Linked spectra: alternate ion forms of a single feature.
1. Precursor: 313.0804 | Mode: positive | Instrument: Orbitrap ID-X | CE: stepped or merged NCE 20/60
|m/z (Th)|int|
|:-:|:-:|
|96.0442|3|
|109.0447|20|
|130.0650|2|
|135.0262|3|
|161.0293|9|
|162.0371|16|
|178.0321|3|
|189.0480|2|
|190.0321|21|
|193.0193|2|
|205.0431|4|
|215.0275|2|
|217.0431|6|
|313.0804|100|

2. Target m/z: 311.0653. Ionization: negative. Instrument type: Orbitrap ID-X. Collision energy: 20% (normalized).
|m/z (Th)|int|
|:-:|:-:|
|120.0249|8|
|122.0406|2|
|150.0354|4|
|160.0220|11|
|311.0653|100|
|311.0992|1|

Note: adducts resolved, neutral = 312.0731 from 313.0804 as [M+H]+, 312.0726 from 311.0653 as [M-H]-.
FORMULA: C17H13FN2OS
FRAGMENTS: from the [M+H]+ precursor, 217.0431 C11H9N2OS+, 190.0321 C10H8NOS+, 162.0371 C9H8NS+, 161.0293 C9H7NS+, 109.0447 C7H6F+
SMILES: O=C(NCc1ccc(F)cc1)c1ccc(-c2ccsc2)nc1
NAME: N-[(4-FLUOROPHENYL)METHYL]-6-(THIOPHEN-3-YL)PYRIDINE-3-CARBOXAMIDE
